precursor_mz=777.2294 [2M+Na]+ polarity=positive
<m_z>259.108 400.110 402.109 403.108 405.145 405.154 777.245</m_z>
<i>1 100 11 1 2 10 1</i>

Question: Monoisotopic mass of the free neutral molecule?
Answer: 377.1198
Question: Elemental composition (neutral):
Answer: C21H19N3O2S
Question: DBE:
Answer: 14
Question: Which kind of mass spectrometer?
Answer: Bruker timsTOF Pro 2
Question: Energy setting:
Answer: 20 eV
Question: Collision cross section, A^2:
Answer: 268.4
